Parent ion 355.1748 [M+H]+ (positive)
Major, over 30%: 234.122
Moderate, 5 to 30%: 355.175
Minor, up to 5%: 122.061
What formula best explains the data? C17H21F3N4O. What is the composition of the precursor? C17H22F3N4O+. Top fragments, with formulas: 234.122 C10H15F3N3+. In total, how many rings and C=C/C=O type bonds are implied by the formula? 8. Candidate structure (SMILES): Cc1cc(C)c(C(=O)N2CCCC(c3nc(C(F)(F)F)cn3C)C2)[nH]1. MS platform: Bruker timsTOF Pro 2. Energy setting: 20 eV. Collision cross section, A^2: 177.7.
